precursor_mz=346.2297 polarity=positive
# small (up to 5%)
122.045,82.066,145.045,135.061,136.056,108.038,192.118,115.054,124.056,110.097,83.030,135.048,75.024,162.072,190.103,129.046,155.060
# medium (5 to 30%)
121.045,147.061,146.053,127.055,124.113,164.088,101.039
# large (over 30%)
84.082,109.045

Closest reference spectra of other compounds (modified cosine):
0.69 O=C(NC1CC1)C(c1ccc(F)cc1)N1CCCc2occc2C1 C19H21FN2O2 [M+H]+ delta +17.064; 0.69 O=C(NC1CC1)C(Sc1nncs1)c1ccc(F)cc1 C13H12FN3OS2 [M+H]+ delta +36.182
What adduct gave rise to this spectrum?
[M+H]+
Chemical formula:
C20H28FN3O
Assign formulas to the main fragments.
121.045 C8H6F+; 109.045 C7H6F+; 84.082 C5H10N+
Are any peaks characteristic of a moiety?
109.045 = fluorobenzyl
SMILES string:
O=C(NC1CC1)C(c1ccc(F)cc1)N1CCC(CN2CCCC2)C1
Which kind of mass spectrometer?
Bruker timsTOF Pro 2
Which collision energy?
60 eV
Collision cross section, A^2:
182.2
